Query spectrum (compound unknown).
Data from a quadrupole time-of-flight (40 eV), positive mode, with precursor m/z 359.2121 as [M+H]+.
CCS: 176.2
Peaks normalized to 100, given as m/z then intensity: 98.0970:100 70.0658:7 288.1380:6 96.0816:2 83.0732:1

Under [M+H]+, neutral M equals 359.2121 - 1.0073 = 358.2048 Da.
Elemental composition C16H30N4O3S (+2.7 ppm, RDBE 4), picked from 40 formulas within 10 ppm.
Annotated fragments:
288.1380 C12H22N3O3S+, loss of C4H9N
98.0970 C6H12N+, loss of C10H19N3O3S
70.0658 C4H8N+, loss of C12H23N3O3S
Pieces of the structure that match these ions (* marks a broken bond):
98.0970 *C1CCN(C)CC1
In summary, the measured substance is C1CN(C(=O)CN2CCCS2(=O)=O)CC(C)N1C1CCN(C)CC1, of composition C16H30N4O3S.
